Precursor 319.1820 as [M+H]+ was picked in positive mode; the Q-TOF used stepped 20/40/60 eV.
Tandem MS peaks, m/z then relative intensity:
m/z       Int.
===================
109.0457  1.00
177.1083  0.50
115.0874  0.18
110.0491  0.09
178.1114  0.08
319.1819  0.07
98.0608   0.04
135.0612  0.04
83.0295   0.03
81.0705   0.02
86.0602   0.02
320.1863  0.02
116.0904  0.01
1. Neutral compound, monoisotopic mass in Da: 318.1744
2. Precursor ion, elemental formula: C18H24FN2O2+
3. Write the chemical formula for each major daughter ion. 177.1083 C12H14F+; 135.0612 C9H8F+; 115.0874 C5H11N2O+; 109.0457 C7H6F+; 98.0608 C5H8NO+
4. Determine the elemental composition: C18H23FN2O2
5. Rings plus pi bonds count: 8
6. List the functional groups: amide; benzene ring; pyrrolidine; aryl fluoride
7. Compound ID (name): 1-[1-(4-fluorophenyl)cyclohexanecarbonyl]pyrrolidine-3-carboxamide
8. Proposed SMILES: NC(=O)C1CCN(C(=O)C2(c3ccc(F)cc3)CCCCC2)C1
